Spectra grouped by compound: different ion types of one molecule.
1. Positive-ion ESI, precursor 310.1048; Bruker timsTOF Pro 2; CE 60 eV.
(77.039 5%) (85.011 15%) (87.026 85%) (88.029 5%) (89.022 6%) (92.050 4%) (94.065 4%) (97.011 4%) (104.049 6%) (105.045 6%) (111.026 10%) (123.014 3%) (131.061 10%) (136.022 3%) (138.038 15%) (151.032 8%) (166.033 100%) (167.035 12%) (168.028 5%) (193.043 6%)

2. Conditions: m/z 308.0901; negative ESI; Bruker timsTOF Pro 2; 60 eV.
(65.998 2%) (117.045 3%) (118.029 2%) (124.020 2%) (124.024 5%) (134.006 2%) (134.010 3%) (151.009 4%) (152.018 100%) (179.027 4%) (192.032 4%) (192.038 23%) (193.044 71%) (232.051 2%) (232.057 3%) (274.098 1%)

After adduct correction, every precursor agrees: 309.0975 from 310.1048 as [M+H]+, 309.0974 from 308.0901 as [M-H]-.
Neutral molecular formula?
C14H19N3OS2
Determine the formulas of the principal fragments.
from the [M+H]+ precursor, 193.043 C9H9N2OS+, 151.032 C7H7N2S+, 111.026 C6H7S+, 87.026 C4H7S+, 85.011 C4H5S+
Report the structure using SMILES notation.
Cc1sc2nc(CN(C)C3CCSC3)[nH]c(=O)c2c1C
